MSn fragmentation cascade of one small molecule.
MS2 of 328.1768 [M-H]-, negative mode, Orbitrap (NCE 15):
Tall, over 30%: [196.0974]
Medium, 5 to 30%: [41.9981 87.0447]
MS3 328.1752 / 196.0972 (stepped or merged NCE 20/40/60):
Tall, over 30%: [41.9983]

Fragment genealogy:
C16H26NO6-, minus C6H12O3 gives C10H14NO3-
So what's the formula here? C16H27NO6. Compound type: Amino acids, peptides, and analogues. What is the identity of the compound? Gabapentin enacarbil. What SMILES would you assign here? CC(OC(=O)NCC1(CC(=O)O)CCCCC1)OC(=O)C(C)C.
